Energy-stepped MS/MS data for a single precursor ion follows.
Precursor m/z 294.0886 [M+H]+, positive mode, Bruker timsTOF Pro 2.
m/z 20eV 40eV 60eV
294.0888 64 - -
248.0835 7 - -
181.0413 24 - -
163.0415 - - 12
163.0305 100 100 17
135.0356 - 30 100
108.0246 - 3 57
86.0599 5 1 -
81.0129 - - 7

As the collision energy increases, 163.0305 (C8H4FN2O+) gives way to 135.0356 (C7H4FN2+) as the dominant ion.
{"fragments": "163.0305 C8H4FN2O+; 135.0356 C7H4FN2+", "formula": "C13H12FN3O4", "smiles": "c12nc[nH]c1cc(F)cc2C(=O)N1CCOC(C(=O)O)C1"}
